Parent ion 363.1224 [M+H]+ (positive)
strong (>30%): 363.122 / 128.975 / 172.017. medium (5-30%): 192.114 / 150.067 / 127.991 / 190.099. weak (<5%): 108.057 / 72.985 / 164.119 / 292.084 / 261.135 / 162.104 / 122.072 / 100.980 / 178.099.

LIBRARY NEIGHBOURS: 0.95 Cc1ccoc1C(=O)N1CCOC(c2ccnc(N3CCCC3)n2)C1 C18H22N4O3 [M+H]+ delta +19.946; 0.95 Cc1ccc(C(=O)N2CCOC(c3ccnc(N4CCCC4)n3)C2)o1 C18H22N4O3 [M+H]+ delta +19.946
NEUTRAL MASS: 362.1146
FORMULA: C17H19ClN4O3
SMILES: O=C(c1ccc(Cl)o1)N1CCOC(c2ccnc(N3CCCC3)n2)C1
INSTRUMENT: Bruker timsTOF Pro 2
COLLISION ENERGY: 20/40/60 eV combined
CCS: 185.7
